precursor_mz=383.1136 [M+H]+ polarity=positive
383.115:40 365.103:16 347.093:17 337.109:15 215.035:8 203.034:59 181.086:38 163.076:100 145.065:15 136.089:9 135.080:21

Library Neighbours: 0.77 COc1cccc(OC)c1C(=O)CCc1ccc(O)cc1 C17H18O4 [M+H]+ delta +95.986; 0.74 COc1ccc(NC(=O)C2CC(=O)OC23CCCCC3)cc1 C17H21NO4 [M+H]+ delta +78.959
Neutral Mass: 382.1053
Formula: C21H18O7
Neutral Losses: H2O (water) to 365.103, H4O2 (two waters) to 347.093, CH2O2 (formic acid (or H2O + CO)) to 337.109
Smiles: CC1=CC(CC2(C)OC2COc2c3occc3cc3ccc(=O)oc23)OC1=O
Name: 2',3'-Epoxyindicolactone
Instrument: Orbitrap ID-X
Collision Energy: NCE 15
